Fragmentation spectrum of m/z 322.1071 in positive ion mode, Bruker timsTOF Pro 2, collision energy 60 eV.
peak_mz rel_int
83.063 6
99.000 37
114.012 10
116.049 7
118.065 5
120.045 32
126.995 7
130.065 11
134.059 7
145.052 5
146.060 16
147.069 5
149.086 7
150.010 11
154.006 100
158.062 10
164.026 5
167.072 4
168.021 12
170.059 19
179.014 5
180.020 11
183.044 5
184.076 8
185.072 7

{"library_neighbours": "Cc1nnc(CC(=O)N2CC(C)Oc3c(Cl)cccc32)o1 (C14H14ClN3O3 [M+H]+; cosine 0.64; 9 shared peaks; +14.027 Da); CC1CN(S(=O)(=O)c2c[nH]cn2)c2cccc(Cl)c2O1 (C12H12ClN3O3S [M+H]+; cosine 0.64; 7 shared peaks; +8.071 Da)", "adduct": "[M+H]+", "formula": "C14H16ClN5O2", "groups": "amide, aniline nitrogen, benzene ring, aryl chloride", "smiles": "CC1CN(Cc2cn(CC(N)=O)nn2)c2cccc(Cl)c2O1"}
